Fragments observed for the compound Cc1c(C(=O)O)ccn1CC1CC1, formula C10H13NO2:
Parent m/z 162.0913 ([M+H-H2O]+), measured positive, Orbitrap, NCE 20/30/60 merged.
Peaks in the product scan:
mz	rel. int.	Annotation
162.0913	100	C10H12NO+
108.0441	89	C6H6NO+
80.0496	5	C5H6N+
70.0648	5
67.0180	5
55.0541	90	C4H7+
53.0386	15	C4H5+
45.0336	9
42.0339	2
